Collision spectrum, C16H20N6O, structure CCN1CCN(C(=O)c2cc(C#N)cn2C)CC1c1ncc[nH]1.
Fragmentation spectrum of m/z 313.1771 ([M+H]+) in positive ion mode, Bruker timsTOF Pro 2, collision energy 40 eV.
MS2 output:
pic 133.040 intensité 100 <C7H5N2O+>, pic 111.092 intensité 95 <C6H11N2+>, pic 112.100 intensité 86 <C6H12N2+>, pic 245.140 intensité 16 <C13H17N4O+>, pic 97.077 intensité 14 <C5H9N2+>, pic 69.045 intensité 8 <C3H5N2+>, pic 83.061 intensité 7 <C4H7N2+>, pic 105.045 intensité 6 <C6H5N2+>, pic 216.101 intensité 5 <C11H12N4O+>, pic 96.069 intensité 4 <C5H8N2+>
CCS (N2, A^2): 176.8
